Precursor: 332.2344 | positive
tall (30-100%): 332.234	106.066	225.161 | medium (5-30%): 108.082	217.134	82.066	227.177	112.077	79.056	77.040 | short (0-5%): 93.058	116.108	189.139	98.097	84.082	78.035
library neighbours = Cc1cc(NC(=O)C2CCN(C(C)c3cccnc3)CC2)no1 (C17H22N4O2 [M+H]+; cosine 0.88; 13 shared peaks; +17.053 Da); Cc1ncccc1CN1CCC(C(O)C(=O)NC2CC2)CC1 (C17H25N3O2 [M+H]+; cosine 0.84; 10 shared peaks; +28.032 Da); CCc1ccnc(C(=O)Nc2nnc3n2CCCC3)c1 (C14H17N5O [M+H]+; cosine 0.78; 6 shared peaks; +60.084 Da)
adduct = [M+H]+
candidate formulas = C19H29N3O2 (+3.5 ppm), C9H27F2N9O2 (+4.7 ppm), C16H30F5N (-8.2 ppm); 13 CHNOPSFCl formulas within 10 ppm
formula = C19H29N3O2
fragments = 227.177 C12H23N2O2+; 225.161 C12H21N2O2+; 217.134 C13H17N2O+; 112.077 C6H10NO+; 108.082 C7H10N+; 106.066 C7H8N+; 82.066 C5H8N+; 79.056 C6H7+
smiles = Cc1ncccc1CN1CCC(C(=O)N2CC(C)OC(C)C2)CC1
instrument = Bruker timsTOF Pro 2
collision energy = stepped 20/40/60 eV
ccs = 184.8
